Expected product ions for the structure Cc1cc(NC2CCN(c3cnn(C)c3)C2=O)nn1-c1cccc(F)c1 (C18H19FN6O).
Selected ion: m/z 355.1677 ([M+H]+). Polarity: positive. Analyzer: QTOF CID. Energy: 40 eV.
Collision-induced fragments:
108.0561 3 C5H6N3+
110.0716 38 C5H8N3+
122.0718 2 C6H8N3+
136.0527 3
136.0877 3
148.0559 2
164.0824 9 C8H10N3O+
191.0855 7
192.0933 9 C10H11FN3+
218.1092 100 C12H13FN3+
